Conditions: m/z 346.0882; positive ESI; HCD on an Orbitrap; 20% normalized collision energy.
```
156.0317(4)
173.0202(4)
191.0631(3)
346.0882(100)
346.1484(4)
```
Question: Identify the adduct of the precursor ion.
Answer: [M+H]+
Question: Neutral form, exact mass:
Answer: 345.0815
Question: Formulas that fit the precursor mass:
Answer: C14H18ClFN3O2P (0.0 ppm), C9H15F3N5O4P (-1.3 ppm), C16H16ClN5S (-1.7 ppm), C16H13ClFN5O (+4.8 ppm); 45 CHNOPSFCl formulas within 5 ppm
Question: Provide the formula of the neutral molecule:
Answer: C16H16ClN5S
Question: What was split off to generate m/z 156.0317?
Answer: C10H10N2S
Question: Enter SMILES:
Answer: Cc1cccc2sc(N3CCN(c4ncc(Cl)cn4)CC3)nc12
